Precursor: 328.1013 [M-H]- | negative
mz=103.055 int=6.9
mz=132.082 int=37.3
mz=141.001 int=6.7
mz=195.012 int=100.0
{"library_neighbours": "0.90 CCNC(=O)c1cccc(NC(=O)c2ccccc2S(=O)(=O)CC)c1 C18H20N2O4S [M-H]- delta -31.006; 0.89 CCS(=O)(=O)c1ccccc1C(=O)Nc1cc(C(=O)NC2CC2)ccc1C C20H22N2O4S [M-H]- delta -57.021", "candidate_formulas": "C18H19NO3S (0.0 ppm), C9H18F2N5O4P (+6.5 ppm), C12H19ClF3N3O2 (-9.8 ppm); 56 CHNOPSFCl formulas within 10 ppm", "formula": "C18H19NO3S", "fragments": "195.012 C9H7O3S-, 141.001 C6H5O2S-, 132.082 C9H10N-, 103.055 C8H7-", "smiles": "CCS(=O)(=O)c1ccccc1C(=O)Nc1ccc2c(c1)CCC2", "instrument": "Bruker timsTOF Pro 2", "collision_energy": "stepped 20/40/60 eV", "ccs": "181.9"}
